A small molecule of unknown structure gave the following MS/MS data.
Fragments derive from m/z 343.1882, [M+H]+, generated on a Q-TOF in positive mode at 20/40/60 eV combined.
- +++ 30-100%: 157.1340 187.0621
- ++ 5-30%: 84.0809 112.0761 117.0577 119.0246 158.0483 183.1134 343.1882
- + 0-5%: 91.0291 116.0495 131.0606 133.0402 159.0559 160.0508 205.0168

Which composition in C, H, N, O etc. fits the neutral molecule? C17H22N6O2. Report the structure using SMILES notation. c1(NC(=O)N2CCCC(C(=O)NCC)C2)ccc(-n2cccn2)nc1. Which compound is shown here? N3-ethyl-N1-[6-(1H-pyrazol-1-yl)pyridin-3-yl]piperidine-1,3-dicarboxamide.
